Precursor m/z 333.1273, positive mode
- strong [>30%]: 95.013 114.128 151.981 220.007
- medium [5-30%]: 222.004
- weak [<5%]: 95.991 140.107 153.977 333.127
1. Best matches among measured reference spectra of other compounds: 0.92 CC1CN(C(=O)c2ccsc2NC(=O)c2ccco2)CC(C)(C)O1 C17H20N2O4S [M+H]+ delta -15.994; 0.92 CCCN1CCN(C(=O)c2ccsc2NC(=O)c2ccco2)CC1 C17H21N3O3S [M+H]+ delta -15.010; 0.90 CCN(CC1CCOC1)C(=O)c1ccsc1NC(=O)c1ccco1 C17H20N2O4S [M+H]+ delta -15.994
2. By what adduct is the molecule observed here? [M+H]+
3. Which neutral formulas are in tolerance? C10H26ClN4O2PS (-0.7 ppm), C17H18ClFN4 (-1.1 ppm), C17H20N2O3S (+1.7 ppm), C9H16F4N6O3 (-6.0 ppm), C9H17ClN10O2 (-7.3 ppm); 73 CHNOPSFCl formulas within 10 ppm
4. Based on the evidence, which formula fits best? C17H20N2O3S
5. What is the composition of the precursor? C17H21N2O3S+
6. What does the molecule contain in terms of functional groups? amide, furan, thiophene, long alkyl chain
7. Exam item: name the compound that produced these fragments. N-[2-(azocane-1-carbonyl)thiophen-3-yl]furan-3-carboxamide
8. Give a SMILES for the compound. O=C(Nc1ccsc1C(=O)N1CCCCCCC1)c1ccoc1
9. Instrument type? Bruker timsTOF Pro 2
10. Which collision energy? stepped 20/40/60 eV
11. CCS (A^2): 175.4
